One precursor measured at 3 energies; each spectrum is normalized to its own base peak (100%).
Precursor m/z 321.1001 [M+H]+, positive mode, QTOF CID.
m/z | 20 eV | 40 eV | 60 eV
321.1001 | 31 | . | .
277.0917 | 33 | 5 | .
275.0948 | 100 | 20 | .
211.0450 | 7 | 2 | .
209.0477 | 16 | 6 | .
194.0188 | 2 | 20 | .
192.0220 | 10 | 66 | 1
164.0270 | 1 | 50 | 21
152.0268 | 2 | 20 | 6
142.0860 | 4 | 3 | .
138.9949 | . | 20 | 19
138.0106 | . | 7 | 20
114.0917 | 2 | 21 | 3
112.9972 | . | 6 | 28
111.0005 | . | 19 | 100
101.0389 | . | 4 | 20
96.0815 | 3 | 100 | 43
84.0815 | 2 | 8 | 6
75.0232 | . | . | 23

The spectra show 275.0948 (C15H16ClN2O+) as the strongest signal at low energy, with 111.0005 (C6H4Cl+) taking its place at high energy.
1. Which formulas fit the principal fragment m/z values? 275.0948 C15H16ClN2O+, 209.0477 C10H10ClN2O+, 192.0220 C10H7ClNO+, 164.0270 C9H7ClN+, 152.0268 C8H7ClN+, 114.0917 C6H12NO+, 111.0005 C6H4Cl+, 96.0815 C6H10N+
2. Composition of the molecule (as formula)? C16H17ClN2O3
3. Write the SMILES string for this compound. O=C(O)C1(NCc2cc(-c3ccc(Cl)cc3)no2)CCCC1
